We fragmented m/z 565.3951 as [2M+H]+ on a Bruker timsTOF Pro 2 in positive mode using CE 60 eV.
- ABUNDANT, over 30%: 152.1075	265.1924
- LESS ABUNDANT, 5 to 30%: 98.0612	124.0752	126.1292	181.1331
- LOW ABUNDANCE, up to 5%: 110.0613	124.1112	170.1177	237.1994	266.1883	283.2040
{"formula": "C15H26N2O3", "smiles": "CC(C)C(CNC(=O)N1CCC(C2CC2)CC1)C(=O)O"}
